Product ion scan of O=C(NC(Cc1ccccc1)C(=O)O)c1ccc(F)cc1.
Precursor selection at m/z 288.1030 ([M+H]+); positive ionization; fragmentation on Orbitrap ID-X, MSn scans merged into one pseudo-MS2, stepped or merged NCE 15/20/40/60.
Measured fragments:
mass=51.0229;height=0.056
mass=74.0150;height=0.106
mass=75.0228;height=0.588
mass=77.0384;height=0.200
mass=91.0541;height=0.085
mass=95.0291;height=0.122
mass=95.0490;height=0.098
mass=103.0541;height=0.345
mass=113.0396;height=0.299
mass=120.0806;height=0.659
mass=123.0239;height=1.000
mass=242.0972;height=0.306
